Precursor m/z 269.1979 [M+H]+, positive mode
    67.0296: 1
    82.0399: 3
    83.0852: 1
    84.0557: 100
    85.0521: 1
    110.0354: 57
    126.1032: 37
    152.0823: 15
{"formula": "C13H24N4O2", "rdbe": "4", "smiles": "CCCn1nccc1NC(=O)NC(CO)C(C)(C)C", "instrument": "Bruker timsTOF Pro 2", "collision_energy": "40 eV", "ccs": "165.8"}
